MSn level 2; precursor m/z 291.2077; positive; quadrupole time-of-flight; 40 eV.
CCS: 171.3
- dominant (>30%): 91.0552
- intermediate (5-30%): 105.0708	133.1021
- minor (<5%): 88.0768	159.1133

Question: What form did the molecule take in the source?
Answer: [M+H]+
Question: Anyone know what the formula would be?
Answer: C17H26N2O2
Question: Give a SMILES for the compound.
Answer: C1CN(C(=O)CN(C)C(c2ccccc2)C(C)C)CCO1
